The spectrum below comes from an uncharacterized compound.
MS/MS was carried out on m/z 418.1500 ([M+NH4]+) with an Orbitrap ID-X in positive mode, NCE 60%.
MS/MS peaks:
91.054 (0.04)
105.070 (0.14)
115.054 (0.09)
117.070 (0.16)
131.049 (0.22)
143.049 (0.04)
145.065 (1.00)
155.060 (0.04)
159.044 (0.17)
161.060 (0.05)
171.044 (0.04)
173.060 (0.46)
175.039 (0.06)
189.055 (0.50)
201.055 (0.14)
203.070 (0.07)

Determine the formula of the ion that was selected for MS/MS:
C21H24NO8+
Precursor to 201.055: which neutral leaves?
C9H15NO5
Elemental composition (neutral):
C21H20O8
Predicted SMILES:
COc1cc(C2c3cc4c(c(O)c3CC3COC(=O)C32)OCO4)cc(OC)c1O
What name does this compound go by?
4-hydroxy-9-(4-hydroxy-3,5-dimethoxy-phenyl)-5a,6,8a,9-tetrahydro-5H-isobenzofuro[6,5-f][1,3]benzodioxol-8-one
